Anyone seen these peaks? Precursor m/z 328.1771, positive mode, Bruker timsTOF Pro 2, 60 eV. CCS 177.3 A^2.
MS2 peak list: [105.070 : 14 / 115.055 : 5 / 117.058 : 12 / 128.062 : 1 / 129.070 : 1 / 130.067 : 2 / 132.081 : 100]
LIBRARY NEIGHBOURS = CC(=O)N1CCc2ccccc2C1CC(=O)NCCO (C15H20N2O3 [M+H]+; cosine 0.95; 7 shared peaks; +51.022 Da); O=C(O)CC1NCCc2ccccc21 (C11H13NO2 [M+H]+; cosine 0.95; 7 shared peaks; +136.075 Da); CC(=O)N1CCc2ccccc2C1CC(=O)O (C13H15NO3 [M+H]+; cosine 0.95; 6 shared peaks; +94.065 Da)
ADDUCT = [M+H]+
NEUTRAL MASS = 327.1695
CANDIDATE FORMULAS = C17H21N5O2 (+0.9 ppm), C13H26FNO7 (+1.5 ppm), C12H22ClN9 (+3.5 ppm), C11H26ClN5O4 (+7.6 ppm), C14H31ClNO3P (-9.7 ppm); 29 CHNOPSFCl formulas within 10 ppm
FORMULA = C17H21N5O2
PRECURSOR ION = C17H22N5O2+
SMILES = CC(=O)N1CCc2ccccc2C1CC(=O)NCc1cnnn1C
